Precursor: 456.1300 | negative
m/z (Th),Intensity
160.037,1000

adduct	[M+Cl]-
formula	C21H22F3N3O3
smiles	CCOc1ccc(N2CC(CNC(=O)Nc3ccc(C(F)(F)F)cc3)CC2=O)cc1
instrument	Orbitrap ID-X
collision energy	NCE 60
